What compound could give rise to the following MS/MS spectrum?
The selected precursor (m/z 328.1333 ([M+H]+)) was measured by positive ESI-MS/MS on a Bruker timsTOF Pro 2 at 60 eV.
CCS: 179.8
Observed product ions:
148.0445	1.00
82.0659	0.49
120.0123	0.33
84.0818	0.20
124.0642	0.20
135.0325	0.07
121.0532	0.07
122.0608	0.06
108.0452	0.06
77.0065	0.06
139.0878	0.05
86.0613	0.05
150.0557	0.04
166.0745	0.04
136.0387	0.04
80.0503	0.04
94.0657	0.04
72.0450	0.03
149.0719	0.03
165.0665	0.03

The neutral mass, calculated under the [M+H]+ assumption, is 328.1333 - 1.0073 = 327.1260 Da.
Accurate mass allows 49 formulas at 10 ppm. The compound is C14H21N3O4S (+2.3 ppm, 6 rings plus double bonds).
Peak-by-peak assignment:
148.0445 C5H10NO2S+, loss of C9H12N2O2
135.0325 C7H5NO2+, loss of C7H17N2O2S
124.0642 C6H8N2O+, loss of C8H14NO3S
122.0608 C7H8NO+, loss of C7H14N2O3S
121.0532 C7H7NO+, loss of C7H15N2O3S
120.0123 C3H6NO2S+, loss of C11H16N2O2
108.0452 C6H6NO+, loss of C8H16N2O3S
84.0818 C5H10N+, loss of C9H12N2O4S
82.0659 C5H8N+, loss of C9H14N2O4S
Fragment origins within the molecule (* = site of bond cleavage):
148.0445 *C1CS(=O)(=O)CCN1C
120.0123 *N(C)CCS(*)(=O)=O
108.0452 *c1ccc(OC)nc1
Conclusion: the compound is c1cc(N(C)C(=O)CC2CS(=O)(=O)CCN2C)cnc1OC, formula C14H21N3O4S.
